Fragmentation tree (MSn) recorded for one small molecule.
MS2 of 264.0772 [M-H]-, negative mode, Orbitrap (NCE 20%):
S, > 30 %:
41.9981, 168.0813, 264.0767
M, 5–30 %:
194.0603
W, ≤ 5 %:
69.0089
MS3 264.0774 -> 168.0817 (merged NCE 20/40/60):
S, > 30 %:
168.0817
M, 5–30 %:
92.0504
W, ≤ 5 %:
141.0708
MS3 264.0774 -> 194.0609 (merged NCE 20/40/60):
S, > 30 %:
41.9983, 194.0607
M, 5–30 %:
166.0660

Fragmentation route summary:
C15H10N3O2- -(C3N2O2)-> C12H10N-
C15H10N3O2- -(C2H2N2O)-> C13H8NO-
Composition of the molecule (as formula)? C15H11N3O2
So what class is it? Benzenoids > Benzene and substituted derivatives > Biphenyls and derivatives
Report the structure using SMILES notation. N#CC(=NO)C(=O)Nc1ccc(-c2ccccc2)cc1
Structure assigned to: DHODH-IN-11
